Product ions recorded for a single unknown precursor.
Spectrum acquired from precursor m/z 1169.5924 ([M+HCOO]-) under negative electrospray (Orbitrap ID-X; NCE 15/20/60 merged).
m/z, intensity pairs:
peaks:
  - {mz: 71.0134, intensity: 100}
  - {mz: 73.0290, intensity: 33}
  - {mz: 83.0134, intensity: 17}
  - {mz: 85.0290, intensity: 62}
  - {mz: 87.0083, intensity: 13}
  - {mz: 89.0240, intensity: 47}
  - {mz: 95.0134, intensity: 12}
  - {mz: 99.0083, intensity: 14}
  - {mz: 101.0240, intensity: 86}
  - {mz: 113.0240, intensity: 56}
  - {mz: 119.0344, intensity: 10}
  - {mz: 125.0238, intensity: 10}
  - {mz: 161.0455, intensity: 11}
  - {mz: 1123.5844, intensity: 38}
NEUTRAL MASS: 1124.5979
PRECURSOR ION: C55H93O26-
FRAGMENTS: 113.0240 C5H5O3-; 101.0240 C4H5O3-; 89.0240 C3H5O3-; 85.0290 C4H5O2-; 71.0134 C3H3O2-
DIAGNOSTIC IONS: 113.0240 = hexuronic-acid or hexose ring fragment
FORMULA: C54H92O24
RDBE: 9
CLASS: Steroidal glycosides
NP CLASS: Terpenoids; Triterpenoids
GROUPS: alcohol; glycoside; steroid-type tetracycle
NAME: Mogroside IV
SMILES: CC(CCC(OC1OC(CO)C(O)C(O)C1OC1OC(CO)C(O)C(O)C1O)C(C)(C)O)C1CCC2(C)C3CC=C4C(CCC(OC5OC(COC6OC(CO)C(O)C(O)C6O)C(O)C(O)C5O)C4(C)C)C3(C)C(O)CC12C
MAIN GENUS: Siraitia
